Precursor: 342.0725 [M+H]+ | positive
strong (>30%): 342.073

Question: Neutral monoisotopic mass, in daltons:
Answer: 341.0657
Question: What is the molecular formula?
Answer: C17H15N3OS2
Question: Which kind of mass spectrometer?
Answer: Orbitrap ID-X
Question: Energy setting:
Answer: NCE 20%
